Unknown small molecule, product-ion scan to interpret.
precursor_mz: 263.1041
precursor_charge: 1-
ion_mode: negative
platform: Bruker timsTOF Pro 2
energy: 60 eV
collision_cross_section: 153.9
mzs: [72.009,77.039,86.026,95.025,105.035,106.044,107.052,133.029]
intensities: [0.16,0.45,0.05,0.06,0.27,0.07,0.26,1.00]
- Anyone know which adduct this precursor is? [M-H]-
- Formula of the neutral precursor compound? C13H16N2O4
- Give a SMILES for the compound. NC(=O)C1CN(C(=O)Cc2ccccc2O)CCO1
